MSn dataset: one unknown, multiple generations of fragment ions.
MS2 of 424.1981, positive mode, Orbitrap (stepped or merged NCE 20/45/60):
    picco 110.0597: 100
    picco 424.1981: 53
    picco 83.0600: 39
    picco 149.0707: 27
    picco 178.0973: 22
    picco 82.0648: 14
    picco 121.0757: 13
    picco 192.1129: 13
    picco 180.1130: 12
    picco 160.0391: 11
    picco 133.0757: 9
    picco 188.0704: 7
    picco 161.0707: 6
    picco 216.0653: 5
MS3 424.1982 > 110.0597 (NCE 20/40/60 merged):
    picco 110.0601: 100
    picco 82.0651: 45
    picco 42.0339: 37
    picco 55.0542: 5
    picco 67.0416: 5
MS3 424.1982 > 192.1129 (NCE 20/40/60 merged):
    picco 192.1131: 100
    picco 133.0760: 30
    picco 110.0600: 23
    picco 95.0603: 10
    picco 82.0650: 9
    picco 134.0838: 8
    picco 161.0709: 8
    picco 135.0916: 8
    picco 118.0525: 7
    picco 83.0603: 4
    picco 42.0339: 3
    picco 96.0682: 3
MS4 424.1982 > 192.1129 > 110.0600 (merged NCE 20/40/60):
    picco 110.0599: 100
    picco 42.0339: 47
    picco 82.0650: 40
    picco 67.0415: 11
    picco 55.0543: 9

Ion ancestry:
C22H26N5O4+ -(C16H18N4O3)-> C6H8NO+
C22H26N5O4+ -(C12H12N2O3)-> C10H14N3O+ -(C4H6N2)-> C6H8NO+
Adduct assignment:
[M+H]+
Which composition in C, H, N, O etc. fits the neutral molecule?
C22H25N5O4
2D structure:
CN1C(=O)CC(CNC(=O)CCCN2C(=O)c3ccccc3C2=O)C1c1nccn1C
